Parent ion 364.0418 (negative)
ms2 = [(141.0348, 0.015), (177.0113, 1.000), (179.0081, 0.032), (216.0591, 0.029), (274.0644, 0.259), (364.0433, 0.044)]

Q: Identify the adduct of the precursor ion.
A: [M-H]-
Q: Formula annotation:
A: C17H16ClNO4S
Q: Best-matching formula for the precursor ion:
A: C17H15ClNO4S-
Q: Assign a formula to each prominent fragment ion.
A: 274.0644 C15H13ClNO2-, 177.0113 C10H6ClO-
Q: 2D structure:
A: O=C(COc1ccc(Cl)c2ccccc12)NC1(C(=O)O)CCSC1
Q: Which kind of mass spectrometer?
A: Bruker timsTOF Pro 2
Q: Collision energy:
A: stepped 20/40/60 eV
Q: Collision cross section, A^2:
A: 186.5
